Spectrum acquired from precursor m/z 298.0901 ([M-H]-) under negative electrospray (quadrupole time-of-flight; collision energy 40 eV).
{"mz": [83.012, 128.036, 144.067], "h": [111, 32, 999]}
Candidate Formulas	C7H15F2N7O2S (-0.7 ppm), C14H15F2NO4 (+1.5 ppm), C12H20F3NS2 (-5.2 ppm), C10H22NO5PS (+5.8 ppm); 39 CHNOPSFCl formulas within 10 ppm
Formula	C14H15F2NO4
Fragments	144.067 C6H10NO3-, 128.036 C5H6NO3-, 83.012 C4H3O2-
Smiles	O=C(O)CC1COCCN1C(=O)Cc1cccc(F)c1F
